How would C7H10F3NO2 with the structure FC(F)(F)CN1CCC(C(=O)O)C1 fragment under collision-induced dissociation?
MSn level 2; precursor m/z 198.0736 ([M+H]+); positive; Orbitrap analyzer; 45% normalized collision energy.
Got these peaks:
ProductMz	55.0540	69.0331	92.0303	110.0208	112.0364	150.0521	152.0677	198.0733
Rel. Int.	6	29	12	71	41	14	100	9
ann	C4H7+	C4H5O+	C3H4F2N+	C3H3F3N+	C3H5F3N+	C6H7F3N+	C6H9F3N+	C7H11F3NO2+
